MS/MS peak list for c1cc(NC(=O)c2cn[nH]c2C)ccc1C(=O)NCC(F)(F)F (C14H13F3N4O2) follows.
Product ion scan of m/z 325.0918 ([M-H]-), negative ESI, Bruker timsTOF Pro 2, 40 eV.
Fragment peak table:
- MAJOR (30-100%): 217.060 197.053 92.051 177.047 81.047
- MODERATE (5-30%): 157.040 129.045 175.031
Collision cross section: 179.4
